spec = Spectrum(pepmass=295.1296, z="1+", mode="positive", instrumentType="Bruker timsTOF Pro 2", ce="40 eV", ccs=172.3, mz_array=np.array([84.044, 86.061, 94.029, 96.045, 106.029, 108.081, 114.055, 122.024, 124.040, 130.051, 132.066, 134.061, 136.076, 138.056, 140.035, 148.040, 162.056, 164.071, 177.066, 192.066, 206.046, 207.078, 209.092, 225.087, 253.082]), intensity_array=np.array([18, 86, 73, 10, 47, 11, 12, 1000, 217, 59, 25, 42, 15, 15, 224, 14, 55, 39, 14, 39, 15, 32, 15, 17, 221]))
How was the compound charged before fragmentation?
[M+H]+
Molecule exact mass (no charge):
294.1216
Elemental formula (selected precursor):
C14H19N2O5+
Which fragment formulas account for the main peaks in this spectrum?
253.082 C11H13N2O5+; 162.056 C9H8NO2+; 140.035 C6H6NO3+; 130.051 C5H8NO3+; 124.040 C6H6NO2+; 122.024 C6H4NO2+; 94.029 C5H4NO+; 86.061 C4H8NO+
Which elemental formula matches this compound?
C14H18N2O5
Rings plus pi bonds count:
7
Substructure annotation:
carboxylic acid, amide, pyridine, morpholine
Name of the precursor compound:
4-[6-(propan-2-yloxy)pyridine-3-carbonyl]morpholine-3-carboxylic acid
Predicted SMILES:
CC(C)Oc1ccc(C(=O)N2CCOCC2C(=O)O)cn1
